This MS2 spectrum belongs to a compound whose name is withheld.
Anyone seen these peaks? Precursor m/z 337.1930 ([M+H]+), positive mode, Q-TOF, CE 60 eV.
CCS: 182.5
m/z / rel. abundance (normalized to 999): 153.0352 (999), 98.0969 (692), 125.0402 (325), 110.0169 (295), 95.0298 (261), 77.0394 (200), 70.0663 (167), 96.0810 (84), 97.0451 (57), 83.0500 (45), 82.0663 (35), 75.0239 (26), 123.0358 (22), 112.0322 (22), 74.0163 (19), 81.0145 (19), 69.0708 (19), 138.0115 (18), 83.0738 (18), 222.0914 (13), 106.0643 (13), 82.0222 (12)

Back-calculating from [M+H]+, 337.1930 - 1.0073 yields a neutral mass of 336.1857 Da.
Q: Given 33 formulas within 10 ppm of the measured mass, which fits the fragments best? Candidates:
C11H25FN8OS +0.3 ppm, 98%
C15H26F2N2O4 -1.0 ppm, 88%
C18H25FN2O3 +2.4 ppm, 100%
C14H24N8S +3.7 ppm, 87%
C21H24N2O2 +5.8 ppm, 89%
C18H25FN2O3 (+2.4 ppm, RDBE 7) gives the best fit to the product ions.
With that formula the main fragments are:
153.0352 C8H6FO2+, loss of C10H20N2O
125.0402 C7H6FO+, loss of C11H20N2O2
110.0169 C6H3FO+, loss of C12H23N2O2
98.0969 C6H12N+, loss of C12H14FNO3
95.0298 C6H4F+, loss of C12H22N2O3
Conclusion: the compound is O(C)c1cccc(C(=O)NC2CCN(CC3CCOC3)CC2)c1F, formula C18H25FN2O3.
